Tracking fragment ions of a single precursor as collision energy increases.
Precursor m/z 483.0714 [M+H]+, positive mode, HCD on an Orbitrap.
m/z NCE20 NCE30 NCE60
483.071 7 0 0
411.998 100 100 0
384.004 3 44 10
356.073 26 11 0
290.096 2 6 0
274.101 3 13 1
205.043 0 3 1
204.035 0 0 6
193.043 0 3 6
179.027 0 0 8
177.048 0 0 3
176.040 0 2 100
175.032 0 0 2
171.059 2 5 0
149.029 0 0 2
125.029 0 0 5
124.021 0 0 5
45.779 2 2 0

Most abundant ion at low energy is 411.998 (C16H12ClFN3O3S2+); at high energy it is 176.040 (C9H8N2S+).
{"formula": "C20H20ClFN4O3S2", "smiles": "Cc1csc(-c2cc(S(=O)(=O)Nc3cc(F)ccc3Cl)cn2CC(=O)N2CCCC2)n1"}
